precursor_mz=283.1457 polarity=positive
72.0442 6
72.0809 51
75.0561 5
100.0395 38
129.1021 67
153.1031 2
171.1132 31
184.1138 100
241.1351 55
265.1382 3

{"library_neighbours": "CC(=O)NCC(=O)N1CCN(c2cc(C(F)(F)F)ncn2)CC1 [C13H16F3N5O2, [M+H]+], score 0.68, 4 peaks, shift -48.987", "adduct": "[M+H]+", "candidate_formulas": "C14H19FN2O3 (+1.6 ppm), C9H20ClFN6O (+4.6 ppm), C17H18N2O2 (+5.7 ppm), C7H16F2N8O2 (+7.1 ppm), C14H19F5 (-8.0 ppm); 23 CHNOPSFCl formulas within 10 ppm", "formula": "C14H19FN2O3", "fragments": "241.1351 C12H18FN2O2+, 184.1138 C10H15FNO+, 171.1132 C8H15N2O2+, 129.1021 C6H13N2O+, 100.0395 C4H6NO2+, 75.0561 C2H7N2O+, 72.0809 C4H10N+, 72.0442 C3H6NO+", "groups": "amide; benzene ring; aryl fluoride", "smiles": "CCC(CNC(=O)CNC(C)=O)Oc1cccc(F)c1", "instrument": "Bruker timsTOF Pro 2", "collision_energy": "20 eV", "ccs": "164.0"}
